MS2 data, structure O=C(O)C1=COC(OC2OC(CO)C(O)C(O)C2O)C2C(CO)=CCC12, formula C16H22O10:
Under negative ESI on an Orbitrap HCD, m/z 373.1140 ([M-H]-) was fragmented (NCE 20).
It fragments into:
59.0137 <4> [C2H3O2-] 71.0138 <4> [C3H3O2-] 87.0087 <4> [C3H3O3-] 89.0244 <7> [C3H5O3-] 101.0244 <3> [C4H5O3-]
113.0246 <2> [C5H5O3-] 119.0349 <4> [C4H7O4-] 123.0452 <100> [C7H7O2-] 149.0608 <42> [C9H9O2-] 167.0713 <47> [C9H11O3-]
179.0556 <2> [C6H11O6-] 193.0503 <6> [C10H9O4-] 211.0607 <64> [C10H11O5-] 373.1117 <20>
